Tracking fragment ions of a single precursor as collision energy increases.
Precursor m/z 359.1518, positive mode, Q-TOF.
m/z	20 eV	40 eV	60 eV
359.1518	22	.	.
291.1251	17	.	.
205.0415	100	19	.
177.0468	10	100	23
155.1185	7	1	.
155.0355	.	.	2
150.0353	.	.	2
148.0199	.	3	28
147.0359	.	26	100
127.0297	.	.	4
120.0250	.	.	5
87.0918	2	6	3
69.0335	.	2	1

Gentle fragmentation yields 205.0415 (C10H6FN2O2+) as the main ion, while stronger fragmentation makes 147.0359 (C8H4FN2+) the main ion.
{"adduct": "[M+H]+", "fragments": "291.1251 C14H16FN4O2+, 205.0415 C10H6FN2O2+, 177.0468 C9H6FN2O+, 148.0199 C8H3FNO+, 147.0359 C8H4FN2+", "formula": "C18H19FN4O3", "smiles": "O=C(Cn1cnc2cccc(F)c2c1=O)N1CCN(C(=O)C2CC2)CC1"}
